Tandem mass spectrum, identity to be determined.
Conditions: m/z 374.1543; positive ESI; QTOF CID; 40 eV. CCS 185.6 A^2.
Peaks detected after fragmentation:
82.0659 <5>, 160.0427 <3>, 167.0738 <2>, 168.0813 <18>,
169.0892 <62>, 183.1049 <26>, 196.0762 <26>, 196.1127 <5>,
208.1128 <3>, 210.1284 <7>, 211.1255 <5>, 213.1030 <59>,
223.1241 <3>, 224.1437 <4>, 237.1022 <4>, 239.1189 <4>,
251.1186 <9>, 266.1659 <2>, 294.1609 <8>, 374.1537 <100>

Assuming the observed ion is [M+H]+, M is 374.1543 - 1.0073 = 373.1470 Da.
formula_candidates=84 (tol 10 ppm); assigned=C19H23N3O3S; error=+2.7 ppm; rdbe=10
Working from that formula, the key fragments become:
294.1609 C18H20N3O+, loss of CH4O2S
251.1186 C16H15N2O+, loss of C3H9NO2S
239.1189 C15H15N2O+, loss of C4H9NO2S
213.1030 C13H13N2O+, loss of C6H11NO2S
196.0762 C13H10NO+, loss of C6H14N2O2S
168.0813 C12H10N+, loss of C7H14N2O3S
82.0659 C5H8N+, loss of C14H16N2O3S
The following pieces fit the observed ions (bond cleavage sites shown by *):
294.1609 *N1CCC(NC(=O)c2cc(C3CC3)nc3ccccc23)CC1
213.1030 *NC(=O)c1cc(C2CC2)nc2ccccc12
196.0762 *C(=O)c1cc(C2CC2)nc2ccccc12
168.0813 *c1cc(C2CC2)nc2ccccc12
All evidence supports C19H23N3O3S with the connectivity CS(=O)(=O)N1CCC(NC(=O)c2cc(C3CC3)nc3ccccc23)CC1.
